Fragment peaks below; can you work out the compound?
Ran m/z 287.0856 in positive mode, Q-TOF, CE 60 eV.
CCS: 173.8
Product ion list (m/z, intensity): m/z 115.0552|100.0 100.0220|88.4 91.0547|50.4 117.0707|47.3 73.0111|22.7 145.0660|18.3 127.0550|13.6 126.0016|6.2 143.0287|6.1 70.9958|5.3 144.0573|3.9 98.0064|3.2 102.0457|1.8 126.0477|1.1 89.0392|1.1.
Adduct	[M+H]+
Neutral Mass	286.0776
Precursor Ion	C15H15N2O2S+
Fragments	145.0660 C10H9O+; 143.0287 C5H7N2OS+; 127.0550 C10H7+; 126.0016 C5H4NOS+; 117.0707 C9H9+; 115.0552 C9H7+; 100.0220 C4H6NS+; 91.0547 C7H7+
Formula	C15H14N2O2S
Rdbe	10
Groups	amide; benzene ring; furan; thiazole
Smiles	Cc1ncsc1C(=O)NC(C)c1cc2ccccc2o1
